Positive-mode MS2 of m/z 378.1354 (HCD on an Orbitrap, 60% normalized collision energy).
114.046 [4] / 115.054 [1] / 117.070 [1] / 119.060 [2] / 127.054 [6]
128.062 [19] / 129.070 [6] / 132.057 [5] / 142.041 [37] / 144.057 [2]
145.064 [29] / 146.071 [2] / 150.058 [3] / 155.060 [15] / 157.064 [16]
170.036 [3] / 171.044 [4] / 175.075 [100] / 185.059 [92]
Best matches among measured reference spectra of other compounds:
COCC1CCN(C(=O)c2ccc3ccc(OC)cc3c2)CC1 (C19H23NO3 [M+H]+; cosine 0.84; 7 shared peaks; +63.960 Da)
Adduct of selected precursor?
[M+H]+
Which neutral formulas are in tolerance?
C16H21F2NO7 (-1.3 ppm), C20H16FN5O2 (-1.8 ppm), C18H15F4N5 (+4.7 ppm); 54 CHNOPSFCl formulas within 5 ppm
Write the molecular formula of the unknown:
C20H16FN5O2
What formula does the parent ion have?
C20H17FN5O2+
What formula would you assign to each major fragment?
185.059 C12H9O2+, 157.064 C11H9O+, 145.064 C10H9O+
Please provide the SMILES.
COc1ccc(C(=O)Nc2ccc(F)c(-n3nnnc3C)c2)c2ccccc12
